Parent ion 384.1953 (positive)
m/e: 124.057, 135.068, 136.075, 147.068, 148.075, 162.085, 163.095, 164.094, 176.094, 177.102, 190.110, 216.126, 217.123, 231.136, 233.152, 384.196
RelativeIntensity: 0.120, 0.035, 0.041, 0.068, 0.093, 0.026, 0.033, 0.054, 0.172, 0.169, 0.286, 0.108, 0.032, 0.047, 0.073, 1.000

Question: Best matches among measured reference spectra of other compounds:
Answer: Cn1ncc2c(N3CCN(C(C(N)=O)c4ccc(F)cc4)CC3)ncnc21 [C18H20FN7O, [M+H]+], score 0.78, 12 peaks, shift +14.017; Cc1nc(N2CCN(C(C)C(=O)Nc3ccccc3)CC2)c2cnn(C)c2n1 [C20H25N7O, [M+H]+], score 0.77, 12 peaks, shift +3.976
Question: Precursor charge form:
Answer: [M+H]+
Question: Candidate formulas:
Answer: C19H22FN7O (+2.7 ppm), C10H25F4N7O4 (-6.2 ppm), C20H27F2NO4 (-7.3 ppm), C21H25N3O4 (+9.2 ppm), C13H26F5N3O4 (+9.6 ppm); 62 CHNOPSFCl formulas within 10 ppm
Question: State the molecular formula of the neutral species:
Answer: C19H22FN7O
Question: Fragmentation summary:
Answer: 177.102 C10H13N2O+; 124.057 C7H7FN+
Question: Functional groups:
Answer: amide, tertiary amine, benzene ring, piperazine, pyrazole, pyrimidine, aryl fluoride
Question: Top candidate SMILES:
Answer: Cc1nc(N2CCN(C(C(N)=O)c3ccc(F)cc3)CC2)c2cnn(C)c2n1
Question: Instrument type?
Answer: Bruker timsTOF Pro 2
Question: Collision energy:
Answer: 20/40/60 eV combined
Question: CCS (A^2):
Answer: 198.0
